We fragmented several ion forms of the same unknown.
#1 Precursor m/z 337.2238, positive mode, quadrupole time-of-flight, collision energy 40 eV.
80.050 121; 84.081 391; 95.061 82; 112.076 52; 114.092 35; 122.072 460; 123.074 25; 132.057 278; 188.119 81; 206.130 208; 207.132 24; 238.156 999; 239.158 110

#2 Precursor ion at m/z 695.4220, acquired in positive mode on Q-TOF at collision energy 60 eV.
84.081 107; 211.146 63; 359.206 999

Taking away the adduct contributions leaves 336.2165 from 337.2238 as [M+H]+, 336.2164 from 695.4220 as [2M+Na]+.
Q: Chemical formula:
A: C17H28N4O3
Q: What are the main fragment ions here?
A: from the [2M+Na]+ precursor, 359.206 C17H28N4NaO3+, 84.081 C5H10N+
Q: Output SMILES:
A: N1(Cc2noc(C(C)(C)C)n2)CC(OC)CC1C(=O)N1CCCC1
Q: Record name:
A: 5-tert-butyl-3-{[(2S,4S)-4-methoxy-2-(pyrrolidine-1-carbonyl)pyrrolidin-1-yl]methyl}-1,2,4-oxadiazole
